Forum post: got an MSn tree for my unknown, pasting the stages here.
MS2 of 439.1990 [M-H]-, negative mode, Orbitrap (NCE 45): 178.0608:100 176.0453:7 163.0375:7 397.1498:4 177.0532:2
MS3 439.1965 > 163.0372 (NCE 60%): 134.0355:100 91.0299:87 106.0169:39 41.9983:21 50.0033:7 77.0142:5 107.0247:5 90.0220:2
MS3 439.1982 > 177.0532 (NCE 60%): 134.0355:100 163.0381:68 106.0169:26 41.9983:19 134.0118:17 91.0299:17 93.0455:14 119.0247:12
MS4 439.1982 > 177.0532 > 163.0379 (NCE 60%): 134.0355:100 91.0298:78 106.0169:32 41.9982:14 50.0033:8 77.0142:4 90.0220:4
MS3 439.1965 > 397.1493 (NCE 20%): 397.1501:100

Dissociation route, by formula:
C23H27N4O5- -(C15H20NO3)-> C8H7N3O2- -(CH2)-> C7H5N3O2-
C23H27N4O5- -(C3H6)-> C20H21N4O5-
{"formula": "C23H28N4O5", "name": "butyl 4-(1,3-dimethyl-2,4-dioxo-7-propyl-2,3,4,7-tetrahydro-1H-pyrrolo(2,3-d)pyrimidine-6-carboxamido)benzoate", "smiles": "O=C(OCCCC)c1ccc(NC(=O)c2cc3c(=O)n(C)c(=O)n(C)c3n2CCC)cc1"}
